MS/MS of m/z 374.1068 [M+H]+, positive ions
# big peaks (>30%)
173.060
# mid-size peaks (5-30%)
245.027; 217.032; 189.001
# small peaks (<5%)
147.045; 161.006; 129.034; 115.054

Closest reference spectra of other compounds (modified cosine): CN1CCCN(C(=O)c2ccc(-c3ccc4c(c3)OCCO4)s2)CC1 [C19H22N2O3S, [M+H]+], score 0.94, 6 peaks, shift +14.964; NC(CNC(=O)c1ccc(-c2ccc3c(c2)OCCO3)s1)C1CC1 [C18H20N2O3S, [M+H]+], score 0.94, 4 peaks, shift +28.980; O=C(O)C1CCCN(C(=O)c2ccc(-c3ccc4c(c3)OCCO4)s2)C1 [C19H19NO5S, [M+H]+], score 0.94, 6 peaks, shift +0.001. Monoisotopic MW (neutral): 373.0984. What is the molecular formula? C19H19NO5S. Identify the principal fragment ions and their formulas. 245.027 C13H9O3S+; 217.032 C12H9O2S+; 189.001 C10H5O2S+. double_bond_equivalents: 11. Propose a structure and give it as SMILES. CC1(C(=O)O)CCN(C(=O)c2ccc(-c3ccc4c(c3)OCCO4)s2)C1. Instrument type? Bruker timsTOF Pro 2. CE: 60 eV. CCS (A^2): 191.2.
